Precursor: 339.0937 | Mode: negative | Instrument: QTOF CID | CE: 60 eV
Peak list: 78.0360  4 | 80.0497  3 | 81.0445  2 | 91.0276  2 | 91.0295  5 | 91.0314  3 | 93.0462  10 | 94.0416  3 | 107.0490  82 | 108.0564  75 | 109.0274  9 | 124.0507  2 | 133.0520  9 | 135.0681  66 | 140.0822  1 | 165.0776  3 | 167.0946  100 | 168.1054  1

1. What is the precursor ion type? [M-H]-
2. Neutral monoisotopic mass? 340.1005
3. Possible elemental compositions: C15H23Cl2FO3 (+0.4 ppm), C14H17FN4O3S (+1.3 ppm), C16H18ClF5 (-2.2 ppm), C12H19F6O2P (-5.0 ppm), C9H21ClF3N4O2P (-9.7 ppm); 88 CHNOPSFCl formulas within 10 ppm
4. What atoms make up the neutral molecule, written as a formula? C14H17FN4O3S
5. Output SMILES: COC1CN(S(=O)(=O)Cc2ccccc2F)CC1c1c[nH]nn1
